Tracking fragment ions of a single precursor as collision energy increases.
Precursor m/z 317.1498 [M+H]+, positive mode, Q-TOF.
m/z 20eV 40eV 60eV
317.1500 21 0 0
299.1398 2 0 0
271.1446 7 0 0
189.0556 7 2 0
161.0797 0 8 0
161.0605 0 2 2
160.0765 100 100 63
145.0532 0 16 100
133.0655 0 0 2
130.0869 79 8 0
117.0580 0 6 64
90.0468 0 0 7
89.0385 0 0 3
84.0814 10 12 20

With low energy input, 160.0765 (C10H10NO+) is the prominent product ion; with high energy input, 145.0532 (C9H7NO+) is.
Q: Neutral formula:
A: C17H20N2O4
Q: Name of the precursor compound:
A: (2R)-1-[2-(5-methoxy-1H-indol-3-yl)acetyl]piperidine-2-carboxylic acid
Q: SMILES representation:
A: C(=O)(O)C1CCCCN1C(=O)Cc1c[nH]c2ccc(OC)cc12
